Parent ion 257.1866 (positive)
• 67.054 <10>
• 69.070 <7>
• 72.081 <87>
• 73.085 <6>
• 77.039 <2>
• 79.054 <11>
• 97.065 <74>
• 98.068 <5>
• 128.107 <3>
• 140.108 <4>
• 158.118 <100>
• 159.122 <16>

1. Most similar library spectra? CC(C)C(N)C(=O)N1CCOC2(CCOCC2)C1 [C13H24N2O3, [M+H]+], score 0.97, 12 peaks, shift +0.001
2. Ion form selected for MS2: [M+H]+
3. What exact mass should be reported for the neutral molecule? 256.1787
4. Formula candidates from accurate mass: C13H24N2O3 (+2.5 ppm), C11H21FN6 (-7.2 ppm), C13H24F4 (-8.2 ppm)
5. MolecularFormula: C13H24N2O3
6. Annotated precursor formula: C13H25N2O3+
7. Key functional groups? amide; primary amine; morpholine
8. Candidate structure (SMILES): CCCC(N)C(=O)N1CCOC2(CCOCC2)C1
9. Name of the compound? 2-amino-1-{1,9-dioxa-4-azaspiro[5.5]undecan-4-yl}pentan-1-one
10. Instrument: Bruker timsTOF Pro 2
11. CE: 40 eV
12. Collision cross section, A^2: 163.3
